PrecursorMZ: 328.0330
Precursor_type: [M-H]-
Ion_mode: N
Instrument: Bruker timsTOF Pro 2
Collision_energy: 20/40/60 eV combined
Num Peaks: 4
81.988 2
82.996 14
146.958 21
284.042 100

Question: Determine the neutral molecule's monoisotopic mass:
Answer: 329.0392
Question: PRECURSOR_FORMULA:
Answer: C13H14NO5S2-
Question: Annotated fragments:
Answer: 284.042 C12H14NO3S2-, 146.958 C4H3O2S2-, 82.996 C4H3S-
Question: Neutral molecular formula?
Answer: C13H15NO5S2
Question: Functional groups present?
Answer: carboxylic acid; sulfonamide; furan; thiophene
Question: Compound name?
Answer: 4-{[(furan-2-yl)methyl](propan-2-yl)sulfamoyl}thiophene-2-carboxylic acid
Question: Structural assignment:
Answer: CC(C)N(Cc1ccco1)S(=O)(=O)c1csc(C(=O)O)c1
